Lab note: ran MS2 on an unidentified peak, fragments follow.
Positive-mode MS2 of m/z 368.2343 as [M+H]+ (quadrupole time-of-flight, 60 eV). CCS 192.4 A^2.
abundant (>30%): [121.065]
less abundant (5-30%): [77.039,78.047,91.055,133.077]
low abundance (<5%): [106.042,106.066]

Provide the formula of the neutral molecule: C22H29N3O2
Q: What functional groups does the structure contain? amide; methoxy; benzene ring; pyrazole
Structure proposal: COc1ccc(CN(C)C(=O)C2C3CCC2(c2ccnn2C(C)C)C3)cc1
Identified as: N-[(4-methoxyphenyl)methyl]-N-methyl-1-[1-(propan-2-yl)-1H-pyrazol-5-yl]bicyclo[2.1.1]hexane-5-carboxamide
